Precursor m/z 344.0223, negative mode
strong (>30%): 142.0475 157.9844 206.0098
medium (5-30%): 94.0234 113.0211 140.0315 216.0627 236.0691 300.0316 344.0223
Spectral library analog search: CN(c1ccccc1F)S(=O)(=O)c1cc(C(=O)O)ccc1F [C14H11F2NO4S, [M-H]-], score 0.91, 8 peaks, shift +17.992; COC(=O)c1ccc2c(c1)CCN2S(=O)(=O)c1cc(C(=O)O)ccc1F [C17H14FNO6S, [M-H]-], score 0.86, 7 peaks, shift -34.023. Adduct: [M-H]-. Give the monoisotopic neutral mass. 345.0283. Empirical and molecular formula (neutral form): C14H10F3NO4S. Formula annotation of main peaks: 300.0316 C13H9F3NO2S-, 206.0098 C7H6F2NO2S-, 157.9844 C6H3FO2S-, 142.0475 C7H6F2N-, 140.0315 C7H4F2N-, 113.0211 C6H3F2-. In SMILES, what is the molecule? CN(c1ccc(F)c(F)c1)S(=O)(=O)c1cc(C(=O)O)ccc1F. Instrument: Bruker timsTOF Pro 2. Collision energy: stepped 20/40/60 eV. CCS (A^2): 170.4.
